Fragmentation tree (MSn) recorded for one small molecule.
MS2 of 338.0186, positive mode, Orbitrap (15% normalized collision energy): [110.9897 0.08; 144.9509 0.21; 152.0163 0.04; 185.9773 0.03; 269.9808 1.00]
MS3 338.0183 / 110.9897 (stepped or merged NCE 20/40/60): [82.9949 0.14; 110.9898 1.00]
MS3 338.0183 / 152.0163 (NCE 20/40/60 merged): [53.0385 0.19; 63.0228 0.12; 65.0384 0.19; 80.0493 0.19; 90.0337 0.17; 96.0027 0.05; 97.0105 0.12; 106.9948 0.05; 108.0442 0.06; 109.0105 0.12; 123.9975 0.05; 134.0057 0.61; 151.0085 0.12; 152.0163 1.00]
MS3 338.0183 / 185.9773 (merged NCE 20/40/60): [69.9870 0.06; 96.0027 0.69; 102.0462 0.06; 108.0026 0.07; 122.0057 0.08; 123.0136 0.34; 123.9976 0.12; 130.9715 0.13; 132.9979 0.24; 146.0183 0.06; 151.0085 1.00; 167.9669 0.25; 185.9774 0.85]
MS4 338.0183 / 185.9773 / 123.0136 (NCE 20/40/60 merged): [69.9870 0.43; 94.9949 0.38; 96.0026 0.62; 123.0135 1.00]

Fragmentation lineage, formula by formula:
C14H13ClN3OS2+, minus C9H10ClN3S gives C5H3OS+
C14H13ClN3OS2+, minus C7H7ClN2S gives C7H6NOS+
C14H13ClN3OS2+, minus C7H8N2S gives C7H5ClNOS+, minus CClO gives C6H5NS+
1. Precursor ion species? [M+H]+
2. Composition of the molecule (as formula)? C14H12ClN3OS2
3. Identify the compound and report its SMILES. O=C(NCC(c1cccs1)n1cccn1)c1ccc(Cl)s1
